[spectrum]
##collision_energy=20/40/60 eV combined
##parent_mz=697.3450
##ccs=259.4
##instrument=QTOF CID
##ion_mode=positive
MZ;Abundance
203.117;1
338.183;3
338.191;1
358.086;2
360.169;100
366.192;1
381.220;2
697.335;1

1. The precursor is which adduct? [2M+Na]+
2. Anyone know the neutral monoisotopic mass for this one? 337.1790
3. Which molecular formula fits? C20H23N3O2
4. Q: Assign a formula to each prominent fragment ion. 360.169 C20H23N3NaO2+
5. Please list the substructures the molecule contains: amide; methoxy; benzene ring; pyridine; indole
6. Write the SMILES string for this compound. COc1c(C)cnc(CN(C)C(=O)c2cc3ccc(C)cc3[nH]2)c1C
